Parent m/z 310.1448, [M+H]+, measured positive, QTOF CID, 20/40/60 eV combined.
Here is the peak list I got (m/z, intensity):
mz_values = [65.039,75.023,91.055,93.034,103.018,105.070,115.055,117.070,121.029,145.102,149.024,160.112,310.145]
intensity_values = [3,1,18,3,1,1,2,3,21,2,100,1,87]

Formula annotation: C19H19NO3. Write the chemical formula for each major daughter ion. 149.024 C8H5O3+, 121.029 C7H5O2+, 93.034 C6H5O+, 91.055 C7H7+, 65.039 C5H5+. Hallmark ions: 91.055 = benzyl/tropylium. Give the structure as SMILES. O=C(O)c1ccc(C(=O)N2CCCC(c3ccccc3)C2)cc1.
